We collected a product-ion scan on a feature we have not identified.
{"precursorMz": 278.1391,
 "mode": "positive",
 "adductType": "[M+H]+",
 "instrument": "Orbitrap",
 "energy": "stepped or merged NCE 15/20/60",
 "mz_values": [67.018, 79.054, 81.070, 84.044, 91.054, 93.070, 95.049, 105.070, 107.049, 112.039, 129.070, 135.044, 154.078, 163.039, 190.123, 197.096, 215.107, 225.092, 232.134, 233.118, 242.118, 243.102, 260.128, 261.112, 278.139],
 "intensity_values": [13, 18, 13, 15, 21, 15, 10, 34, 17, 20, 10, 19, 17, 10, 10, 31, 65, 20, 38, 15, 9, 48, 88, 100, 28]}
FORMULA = C15H19NO4
SMILES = CC(=CC(=O)CC12C(=O)OC3(C)CCC1CC32)C(N)=O
NAME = Pinthunamide
